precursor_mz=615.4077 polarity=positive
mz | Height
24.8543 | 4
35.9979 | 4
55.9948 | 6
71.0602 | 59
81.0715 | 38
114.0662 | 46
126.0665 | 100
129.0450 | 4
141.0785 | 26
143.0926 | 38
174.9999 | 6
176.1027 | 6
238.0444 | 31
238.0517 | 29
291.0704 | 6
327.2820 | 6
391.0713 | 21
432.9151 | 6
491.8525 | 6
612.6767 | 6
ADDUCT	[2M+H]+
FORMULA	C15H25N5O2
FRAGMENTS	126.0665 C5H8N3O+, 114.0662 C4H8N3O+, 71.0602 C3H7N2+
RDBE	6
GROUPS	urea
SMILES	CN(C)c1noc(CNC(=O)NC2CC2C2CCCCC2)n1
INSTRUMENT	Bruker timsTOF Pro 2
COLLISION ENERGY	60 eV
CCS	247.8
